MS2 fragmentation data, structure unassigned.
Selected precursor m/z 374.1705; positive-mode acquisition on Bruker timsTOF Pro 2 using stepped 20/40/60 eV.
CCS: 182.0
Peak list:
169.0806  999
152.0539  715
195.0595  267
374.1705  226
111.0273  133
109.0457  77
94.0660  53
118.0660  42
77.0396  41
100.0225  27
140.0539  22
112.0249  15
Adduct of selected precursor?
[M+H]+
Candidate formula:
C20H24FN3OS
Connectivity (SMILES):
Cc1nc(C2CCCN2C(=O)NCC2(c3ccc(F)cc3)CCC2)cs1
